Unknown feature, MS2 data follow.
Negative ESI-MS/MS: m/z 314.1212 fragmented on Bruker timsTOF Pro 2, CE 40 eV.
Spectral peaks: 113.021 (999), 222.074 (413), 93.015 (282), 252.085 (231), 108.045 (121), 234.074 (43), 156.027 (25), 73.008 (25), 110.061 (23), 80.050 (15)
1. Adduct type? [M-H]-
2. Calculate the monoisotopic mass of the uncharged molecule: 315.1282
3. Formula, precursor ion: C15H18F2NO4-
4. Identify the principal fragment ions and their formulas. 252.085 C13H12F2NO2-, 222.074 C12H10F2NO-, 113.021 C6H3F2-, 108.045 C6H6NO-, 93.015 C6H2F-
5. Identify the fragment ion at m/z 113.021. C6H3F2-
6. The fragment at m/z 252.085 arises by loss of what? C2H6O2
7. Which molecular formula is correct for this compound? C15H19F2NO4
8. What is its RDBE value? 6
9. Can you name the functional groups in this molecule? amide, alcohol, benzene ring, aryl fluoride
10. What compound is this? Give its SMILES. O=C(NCC1(OCCO)CCOCC1)c1cc(F)cc(F)c1
